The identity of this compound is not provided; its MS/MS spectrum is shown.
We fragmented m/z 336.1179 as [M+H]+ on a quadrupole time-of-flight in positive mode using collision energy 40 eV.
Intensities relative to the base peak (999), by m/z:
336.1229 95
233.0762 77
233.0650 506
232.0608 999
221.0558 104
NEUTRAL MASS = 335.1104
PRECURSOR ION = C16H19FN3O2S+
FRAGMENTS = 232.0608 C13H11FNS+, 221.0558 C11H10FN2S+
FORMULA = C16H18FN3O2S
RDBE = 9
GROUPS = amide; alcohol; primary amine; benzene ring; thiazole; aryl fluoride
SMILES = NC(CO)C(=O)NC1CCCc2nc(-c3ccc(F)cc3)sc21
